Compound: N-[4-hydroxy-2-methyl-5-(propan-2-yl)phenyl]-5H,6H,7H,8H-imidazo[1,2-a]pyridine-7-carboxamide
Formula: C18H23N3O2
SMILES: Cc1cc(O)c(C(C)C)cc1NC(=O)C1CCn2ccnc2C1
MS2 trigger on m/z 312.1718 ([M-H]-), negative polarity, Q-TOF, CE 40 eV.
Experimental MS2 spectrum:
ms2 = [
    (120.045, 5, "C7H6NO-"),
    (148.040, 100, "C8H6NO2-"),
    (163.100, 19, "C10H13NO-"),
    (164.109, 4, "C10H14NO-"),
    (176.072, 13, "C10H10NO2-"),
    (190.087, 4, "C11H12NO2-"),
    (269.116, 11, "C15H15N3O2-"),
    (312.171, 8, "C18H22N3O2-")
]
CCS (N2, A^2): 194.2
